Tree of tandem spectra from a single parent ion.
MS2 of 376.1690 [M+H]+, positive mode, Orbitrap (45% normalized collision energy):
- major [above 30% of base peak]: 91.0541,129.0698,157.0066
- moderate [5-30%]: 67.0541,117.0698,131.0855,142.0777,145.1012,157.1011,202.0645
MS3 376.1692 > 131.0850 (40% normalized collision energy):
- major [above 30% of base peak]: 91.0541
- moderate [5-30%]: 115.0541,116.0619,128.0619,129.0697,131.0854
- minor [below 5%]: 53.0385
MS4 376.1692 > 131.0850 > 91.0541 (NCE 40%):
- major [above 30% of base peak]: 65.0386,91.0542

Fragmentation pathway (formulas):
C19H26N3O3S+ -(C9H15N3O3S)-> C10H11+ -(C3H4)-> C7H7+
Formula: C19H25N3O3S
Smiles: CN(C)S(=O)(=O)c1ccc(NCC2(c3ccccc3)CCOCC2)nc1
